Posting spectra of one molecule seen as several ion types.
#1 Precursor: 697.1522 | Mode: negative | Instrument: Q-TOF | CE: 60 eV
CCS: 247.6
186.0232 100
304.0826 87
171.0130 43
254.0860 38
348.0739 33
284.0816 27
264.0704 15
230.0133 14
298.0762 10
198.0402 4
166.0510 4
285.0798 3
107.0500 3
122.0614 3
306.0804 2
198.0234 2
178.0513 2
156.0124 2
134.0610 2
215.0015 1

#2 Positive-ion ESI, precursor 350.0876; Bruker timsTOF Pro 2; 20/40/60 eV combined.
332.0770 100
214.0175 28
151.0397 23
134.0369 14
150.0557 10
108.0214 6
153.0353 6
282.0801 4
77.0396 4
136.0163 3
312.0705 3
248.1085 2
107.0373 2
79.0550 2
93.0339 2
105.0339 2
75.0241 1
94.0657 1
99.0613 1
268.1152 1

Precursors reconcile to 349.0797 from 697.1522 as [2M-H]-; 349.0803 from 350.0876 as [M+H]+.
1. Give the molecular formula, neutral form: C14H17F2NO5S
2. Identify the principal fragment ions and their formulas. from the [2M-H]- precursor, 254.0860 C12H16NO3S-, 230.0133 C8H8NO5S-, 198.0402 C6H10F2NO2S-, 186.0232 C7H8NO3S-
3. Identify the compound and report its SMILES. COc1cc(S(=O)(=O)NCC2C(C)(C)C2(F)F)ccc1C(=O)O
